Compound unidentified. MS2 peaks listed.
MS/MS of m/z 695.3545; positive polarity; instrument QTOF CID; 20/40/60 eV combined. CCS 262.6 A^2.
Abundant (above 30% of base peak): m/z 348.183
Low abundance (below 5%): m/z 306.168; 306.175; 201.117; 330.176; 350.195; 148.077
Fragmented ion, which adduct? [2M+H]+. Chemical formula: C20H21N5O. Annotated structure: CC(=O)Nc1cccc(CN2CCn3c(nnc3-c3ccccc3)C2)c1.
